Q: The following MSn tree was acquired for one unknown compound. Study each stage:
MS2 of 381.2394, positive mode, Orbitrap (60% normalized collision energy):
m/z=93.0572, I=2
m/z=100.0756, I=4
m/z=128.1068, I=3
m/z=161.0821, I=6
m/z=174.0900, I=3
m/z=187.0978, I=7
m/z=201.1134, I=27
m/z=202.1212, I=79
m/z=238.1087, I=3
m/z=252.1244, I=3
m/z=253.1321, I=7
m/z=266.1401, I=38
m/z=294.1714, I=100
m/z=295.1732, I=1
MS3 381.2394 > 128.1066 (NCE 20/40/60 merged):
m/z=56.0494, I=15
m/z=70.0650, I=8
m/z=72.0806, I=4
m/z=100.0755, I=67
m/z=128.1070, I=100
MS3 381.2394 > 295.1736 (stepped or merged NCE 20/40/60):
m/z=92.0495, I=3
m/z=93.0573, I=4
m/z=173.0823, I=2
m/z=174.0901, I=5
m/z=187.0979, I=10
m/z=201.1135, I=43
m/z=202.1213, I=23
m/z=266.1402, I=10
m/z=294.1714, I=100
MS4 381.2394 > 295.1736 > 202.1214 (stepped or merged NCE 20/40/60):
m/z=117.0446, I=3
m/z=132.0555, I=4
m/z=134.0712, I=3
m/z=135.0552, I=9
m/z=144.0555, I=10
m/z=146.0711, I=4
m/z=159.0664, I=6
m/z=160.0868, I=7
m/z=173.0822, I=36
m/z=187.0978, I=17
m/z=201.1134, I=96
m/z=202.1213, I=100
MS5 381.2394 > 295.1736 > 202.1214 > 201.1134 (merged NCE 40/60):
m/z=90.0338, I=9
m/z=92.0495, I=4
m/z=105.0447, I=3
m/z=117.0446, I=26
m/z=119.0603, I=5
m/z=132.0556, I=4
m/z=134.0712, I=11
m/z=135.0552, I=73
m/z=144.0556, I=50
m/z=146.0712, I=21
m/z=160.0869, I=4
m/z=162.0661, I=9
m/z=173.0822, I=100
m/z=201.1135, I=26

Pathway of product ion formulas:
C21H29N6O+ -(C14H15N5)-> C7H14NO+
1. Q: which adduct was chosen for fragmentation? [M+H]+
2. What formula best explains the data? C21H28N6O
3. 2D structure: Cc1c(C)n(Cc2ccncc2)c2ncnc(NCCCN3CCOCC3)c12
